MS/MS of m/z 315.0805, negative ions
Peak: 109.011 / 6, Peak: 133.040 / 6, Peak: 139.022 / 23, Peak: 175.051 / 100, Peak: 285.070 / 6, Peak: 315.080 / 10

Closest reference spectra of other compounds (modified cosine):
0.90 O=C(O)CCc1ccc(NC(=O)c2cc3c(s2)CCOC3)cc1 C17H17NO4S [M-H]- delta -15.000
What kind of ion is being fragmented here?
[M-H]-
Which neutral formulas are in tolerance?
C16H16N2O3S (-1.2 ppm), C11H19F2O6P (-3.0 ppm), C9H22ClN4O2PS (-3.7 ppm); 35 CHNOPSFCl formulas within 5 ppm
Which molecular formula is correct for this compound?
C16H16N2O3S
For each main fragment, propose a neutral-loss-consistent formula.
285.070 C15H13N2O2S-, 175.051 C9H7N2O2-, 139.022 C7H7OS-, 133.040 C7H5N2O-, 109.011 C6H5S-
Mass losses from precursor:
CH2O (formaldehyde) to 285.070
Can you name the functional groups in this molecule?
amide, benzene ring, thiophene
Putative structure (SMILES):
C(=O)(Nc1cccc(NC(C)=O)c1)c1cc2c(s1)CCOC2
Instrument:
Orbitrap ID-X
CE:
NCE 30
